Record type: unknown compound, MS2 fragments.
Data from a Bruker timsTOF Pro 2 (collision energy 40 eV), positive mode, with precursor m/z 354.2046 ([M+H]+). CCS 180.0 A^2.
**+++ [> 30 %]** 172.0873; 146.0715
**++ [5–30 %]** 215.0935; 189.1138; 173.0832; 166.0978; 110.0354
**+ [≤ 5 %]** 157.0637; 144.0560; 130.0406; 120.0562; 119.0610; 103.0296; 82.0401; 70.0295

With [M+H]+ as the ion type, we get M = 354.2046 - 1.0073 = 353.1973.
formula_candidates=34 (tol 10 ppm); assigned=C18H23N7O; error=+2.6 ppm; rdbe=11
With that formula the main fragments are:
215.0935 C11H11N4O+, loss of C7H13N3
189.1138 C10H13N4+, loss of C8H11N3O
173.0832 C9H9N4+, loss of C9H15N3O
172.0873 C10H10N3+, loss of C8H14N4O
166.0978 C8H12N3O+, loss of C10H12N4
146.0715 C8H8N3+, loss of C10H16N4O
110.0354 C4H4N3O+, loss of C14H20N4
Explained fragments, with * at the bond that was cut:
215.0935 *C(=O)N1CCN(c2ccc(C#N)cn2)CC1
189.1138 *N1CCN(c2ccc(C#N)cn2)CC1
172.0873 *CCN(CC*)c1ccc(C#N)cn1
166.0978 *C(=O)Nc1cnn(CC(C)C)c1
The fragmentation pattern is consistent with C(=O)(Nc1cnn(CC(C)C)c1)N1CCN(c2ccc(C#N)cn2)CC1, formula C18H23N7O.
